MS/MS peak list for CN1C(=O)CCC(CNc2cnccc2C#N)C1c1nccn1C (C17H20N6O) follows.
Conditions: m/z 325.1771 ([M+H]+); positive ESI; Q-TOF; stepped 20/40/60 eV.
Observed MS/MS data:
> 30 % at m/z 112.076 [C6H10NO+]	121.076 [C7H9N2+]	163.087 [C9H11N2O+]	194.130 [C10H16N3O+]	325.178 [C17H21N6O+].
5–30 % at m/z 83.061 [C4H7N2+]	95.061 [C5H7N2+]	105.045 [C6H5N2+]	120.068 [C7H8N2+]	132.056 [C7H6N3+]	133.076 [C8H9N2+]	135.092 [C8H11N2+]	147.092 [C9H11N2+]	206.129 [C11H16N3O+]	294.135 [C16H16N5O+].
≤ 5 % at m/z 78.034 [C5H4N+]	175.087 [C10H11N2O+].
Ion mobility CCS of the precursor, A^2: 175.5
